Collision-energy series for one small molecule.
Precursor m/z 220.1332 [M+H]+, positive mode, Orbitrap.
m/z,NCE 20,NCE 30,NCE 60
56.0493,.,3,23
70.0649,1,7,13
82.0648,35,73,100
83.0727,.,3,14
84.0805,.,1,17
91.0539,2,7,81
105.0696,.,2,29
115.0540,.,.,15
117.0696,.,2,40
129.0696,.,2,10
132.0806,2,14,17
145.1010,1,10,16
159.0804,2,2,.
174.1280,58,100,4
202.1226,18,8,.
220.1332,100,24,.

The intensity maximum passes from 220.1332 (C13H18NO2+) at low energy to 82.0648 (C5H8N+) at high energy.
fragments: 202.1226 C13H16NO+, 174.1280 C12H16N+, 145.1010 C11H13+, 129.0696 C10H9+, 117.0696 C9H9+, 115.0540 C9H7+, 105.0696 C8H9+, 91.0539 C7H7+
formula: C13H17NO2
smiles: C1CNCCC1C(C(=O)O)c1ccccc1
name: a-Phenyl-4-piperidineacetic acid
